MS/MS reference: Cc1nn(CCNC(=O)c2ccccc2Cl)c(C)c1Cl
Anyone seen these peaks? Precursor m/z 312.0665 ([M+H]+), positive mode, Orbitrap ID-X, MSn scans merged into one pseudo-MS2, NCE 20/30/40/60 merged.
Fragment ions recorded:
51.023 2
74.015 3 (C6H2+)
75.023 35 (C6H3+)
84.984 3
93.033 4
111.000 5 (C6H4Cl+)
129.010 15
138.994 90 (C7H4ClO+)
139.006 40 (C6H4ClN2+)
182.037 100 (C9H9ClNO+)
312.067 12 (C14H16Cl2N3O+)
